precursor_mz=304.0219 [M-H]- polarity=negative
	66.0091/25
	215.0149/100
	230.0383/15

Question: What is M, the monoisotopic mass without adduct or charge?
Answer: 305.0293
Question: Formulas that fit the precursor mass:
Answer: C13H11N3O2S2 (-0.3 ppm), C9H8FN3O8 (-1.2 ppm), C10H15ClF3NS2 (+1.7 ppm), C15H6F3NO3 (-2.6 ppm), C8H6F3N7OS (-4.9 ppm); 33 CHNOPSFCl formulas within 5 ppm
Question: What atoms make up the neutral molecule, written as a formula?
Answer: C13H11N3O2S2
Question: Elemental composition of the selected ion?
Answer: C13H10N3O2S2-
Question: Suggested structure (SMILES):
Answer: COc1ccc(-c2csc(N3C(=O)CNC3=S)n2)cc1
Question: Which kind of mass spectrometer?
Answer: Orbitrap ID-X
Question: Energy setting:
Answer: 60% (normalized)
